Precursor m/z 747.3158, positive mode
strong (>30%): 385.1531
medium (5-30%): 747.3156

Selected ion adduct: [2M+Na]+
Molecular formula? C22H22N2O3
Annotate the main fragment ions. 385.1531 C22H22N2NaO3+
Which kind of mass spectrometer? Bruker timsTOF Pro 2
Energy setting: 20 eV
Collision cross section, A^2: 269.8
